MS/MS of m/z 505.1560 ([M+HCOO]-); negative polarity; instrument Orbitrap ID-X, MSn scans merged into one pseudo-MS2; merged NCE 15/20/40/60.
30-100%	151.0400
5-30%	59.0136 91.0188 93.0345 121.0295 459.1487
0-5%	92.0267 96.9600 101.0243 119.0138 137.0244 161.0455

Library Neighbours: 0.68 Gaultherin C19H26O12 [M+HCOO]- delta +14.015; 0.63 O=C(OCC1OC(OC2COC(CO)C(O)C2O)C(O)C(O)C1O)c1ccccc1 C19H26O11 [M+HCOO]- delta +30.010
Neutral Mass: 460.1581
Candidate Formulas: C20H27F3N4OS2 (-0.1 ppm), C20H28O12 (-0.6 ppm), C16H28Cl2F6N4 (-3.7 ppm); 141 CHNOPSFCl formulas within 5 ppm
Formula: C20H28O12
Fragments: 459.1487 C20H27O12-; 151.0400 C8H7O3-; 137.0244 C7H5O3-; 121.0295 C7H5O2-; 119.0138 C7H3O2-; 93.0345 C6H5O-; 91.0188 C6H3O-; 59.0136 C2H3O2-
Rdbe: 7
Groups: ester; alcohol; methoxy; glycoside; benzene ring
Smiles: COC(=O)c1ccccc1OC1OC(CO)C(O)C(O)C1OC1OC(C)C(O)C(O)C1O
